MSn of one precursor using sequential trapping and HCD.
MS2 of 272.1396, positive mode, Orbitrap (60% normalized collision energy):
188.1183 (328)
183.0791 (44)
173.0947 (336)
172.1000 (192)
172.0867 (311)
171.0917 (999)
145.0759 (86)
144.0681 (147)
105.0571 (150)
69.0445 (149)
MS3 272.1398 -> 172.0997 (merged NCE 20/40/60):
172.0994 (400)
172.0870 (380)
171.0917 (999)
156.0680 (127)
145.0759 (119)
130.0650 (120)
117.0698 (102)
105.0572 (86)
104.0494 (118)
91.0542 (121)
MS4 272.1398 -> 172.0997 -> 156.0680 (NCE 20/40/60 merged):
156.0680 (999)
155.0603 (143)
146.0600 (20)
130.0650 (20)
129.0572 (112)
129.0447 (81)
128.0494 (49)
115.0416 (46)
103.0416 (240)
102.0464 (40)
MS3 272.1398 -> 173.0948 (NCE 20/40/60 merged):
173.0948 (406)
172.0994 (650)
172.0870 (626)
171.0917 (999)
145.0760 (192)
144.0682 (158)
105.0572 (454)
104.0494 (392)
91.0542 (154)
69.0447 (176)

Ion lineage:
C15H18N3O2+ -(C4H6NO2)-> C11H12N2+ -(CH4)-> C10H8N2+
C15H18N3O2+ -(C5H7O2)-> C10H11N3+
What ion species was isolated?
[M+H]+
Assigned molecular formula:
C15H17N3O2
Suggested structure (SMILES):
c1nccn1-c1ccc(C(C)NC(=O)C2(O)CC2)cc1
